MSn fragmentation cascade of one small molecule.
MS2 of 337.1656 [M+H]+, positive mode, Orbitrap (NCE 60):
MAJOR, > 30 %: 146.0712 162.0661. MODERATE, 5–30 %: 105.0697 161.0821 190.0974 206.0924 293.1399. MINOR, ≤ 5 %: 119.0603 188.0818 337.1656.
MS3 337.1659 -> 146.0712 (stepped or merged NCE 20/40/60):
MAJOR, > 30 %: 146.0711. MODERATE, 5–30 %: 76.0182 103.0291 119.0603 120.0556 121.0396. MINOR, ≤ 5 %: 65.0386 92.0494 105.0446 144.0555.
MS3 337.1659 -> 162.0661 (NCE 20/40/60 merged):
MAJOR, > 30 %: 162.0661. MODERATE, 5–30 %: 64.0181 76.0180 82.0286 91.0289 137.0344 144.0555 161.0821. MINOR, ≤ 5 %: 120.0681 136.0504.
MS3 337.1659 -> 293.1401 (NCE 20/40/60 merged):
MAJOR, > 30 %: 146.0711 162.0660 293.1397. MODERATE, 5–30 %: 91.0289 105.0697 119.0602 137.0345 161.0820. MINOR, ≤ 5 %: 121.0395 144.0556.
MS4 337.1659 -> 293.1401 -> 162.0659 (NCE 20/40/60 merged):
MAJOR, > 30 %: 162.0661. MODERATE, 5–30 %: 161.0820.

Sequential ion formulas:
C19H21N4O2+ -(C11H13NO)-> C8H8N3O+
C19H21N4O2+ -(C2H4O)-> C17H17N4O+ -(C9H9N)-> C8H8N3O+
Composition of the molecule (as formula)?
C19H20N4O2
Any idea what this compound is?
4-(4-{5-[(4-METHYLPHENYL)METHYL]-1,2,4-OXADIAZOL-3-YL}PYRIDIN-2-YL)MORPHOLINE
Predicted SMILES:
Cc1ccc(Cc2nc(-c3ccnc(N4CCOCC4)c3)no2)cc1
